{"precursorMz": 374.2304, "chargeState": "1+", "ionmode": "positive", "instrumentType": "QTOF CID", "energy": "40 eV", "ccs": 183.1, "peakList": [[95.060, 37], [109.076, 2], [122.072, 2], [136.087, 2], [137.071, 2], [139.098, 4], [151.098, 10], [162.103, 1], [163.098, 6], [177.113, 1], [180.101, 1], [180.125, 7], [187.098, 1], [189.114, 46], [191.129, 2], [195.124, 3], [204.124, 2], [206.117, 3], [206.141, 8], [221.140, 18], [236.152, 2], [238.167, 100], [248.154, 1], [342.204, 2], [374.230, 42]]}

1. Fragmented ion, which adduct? [M+H]+
2. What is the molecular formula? C18H27N7O2
3. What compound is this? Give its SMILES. COC1CN(c2ccnc(N(C)C)n2)CC1NC(=O)CCc1cnn(C)c1
